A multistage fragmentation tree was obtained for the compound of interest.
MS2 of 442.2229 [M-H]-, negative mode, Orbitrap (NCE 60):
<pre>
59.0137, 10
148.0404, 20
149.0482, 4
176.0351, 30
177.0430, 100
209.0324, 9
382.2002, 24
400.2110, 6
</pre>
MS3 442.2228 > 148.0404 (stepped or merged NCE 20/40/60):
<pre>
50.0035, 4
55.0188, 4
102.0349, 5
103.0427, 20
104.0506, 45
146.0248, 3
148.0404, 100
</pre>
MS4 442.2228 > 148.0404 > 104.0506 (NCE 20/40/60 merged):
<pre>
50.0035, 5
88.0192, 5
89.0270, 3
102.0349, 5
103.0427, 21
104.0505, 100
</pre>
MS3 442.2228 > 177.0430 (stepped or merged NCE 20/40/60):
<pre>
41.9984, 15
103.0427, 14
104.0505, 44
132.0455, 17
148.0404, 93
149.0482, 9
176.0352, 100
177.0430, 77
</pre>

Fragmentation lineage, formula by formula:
C25H32NO6- -(C17H26O4)-> C8H6NO2- -(CO2)-> C7H6N-
C25H32NO6- -(C16H25O3)-> C9H7NO3-
Question: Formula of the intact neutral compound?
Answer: C25H33NO6
Question: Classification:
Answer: Isoindoles and derivatives / Isoindoles
Question: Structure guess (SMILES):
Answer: CC(=O)OC1CC2(C)C(CCC(C)C23Cc2c(O)cc4c(c2O3)CNC4=O)C(C)(C)C1O
Question: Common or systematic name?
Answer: Stachyin A
